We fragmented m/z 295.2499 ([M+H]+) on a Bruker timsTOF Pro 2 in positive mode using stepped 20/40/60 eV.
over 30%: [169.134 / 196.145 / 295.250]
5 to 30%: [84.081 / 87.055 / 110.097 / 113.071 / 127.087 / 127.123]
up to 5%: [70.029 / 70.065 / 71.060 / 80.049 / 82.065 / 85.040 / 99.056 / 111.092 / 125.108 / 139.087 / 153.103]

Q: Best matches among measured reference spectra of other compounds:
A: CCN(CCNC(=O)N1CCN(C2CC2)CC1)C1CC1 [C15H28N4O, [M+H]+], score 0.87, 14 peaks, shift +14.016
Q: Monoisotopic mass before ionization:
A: 294.2420
Q: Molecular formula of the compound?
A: C16H30N4O
Q: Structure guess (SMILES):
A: CC(C)N(CCNC(=O)N1CCN(C2CC2)CC1)C1CC1
Q: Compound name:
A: 4-cyclopropyl-N-{2-[cyclopropyl(propan-2-yl)amino]ethyl}piperazine-1-carboxamide
